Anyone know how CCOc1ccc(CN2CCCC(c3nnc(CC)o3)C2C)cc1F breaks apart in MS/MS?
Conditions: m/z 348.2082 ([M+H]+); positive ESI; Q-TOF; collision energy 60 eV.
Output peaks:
77.0391  19
105.0337  14
125.0399  100
CCS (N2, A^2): 190.6
